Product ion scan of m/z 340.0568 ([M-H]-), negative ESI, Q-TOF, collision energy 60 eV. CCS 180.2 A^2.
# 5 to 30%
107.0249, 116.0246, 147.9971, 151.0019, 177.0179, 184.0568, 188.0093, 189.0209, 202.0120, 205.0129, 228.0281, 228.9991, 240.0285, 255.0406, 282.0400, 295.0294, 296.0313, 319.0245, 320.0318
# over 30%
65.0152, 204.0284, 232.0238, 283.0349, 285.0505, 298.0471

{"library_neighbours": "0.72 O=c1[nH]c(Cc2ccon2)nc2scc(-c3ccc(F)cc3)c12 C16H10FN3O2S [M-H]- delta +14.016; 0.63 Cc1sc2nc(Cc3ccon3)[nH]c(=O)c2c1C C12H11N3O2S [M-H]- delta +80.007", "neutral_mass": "341.0634", "formula": "C17H12FN3O2S", "groups": "benzene ring, thiophene, pyrimidine, aryl fluoride", "smiles": "c1(C)sc2nc(Cc3ccon3)[nH]c(=O)c2c1-c1ccc(F)cc1", "name": "5-(4-fluorophenyl)-6-methyl-2-[(1,2-oxazol-3-yl)methyl]-3H,4H-thieno[2,3-d]pyrimidin-4-one"}
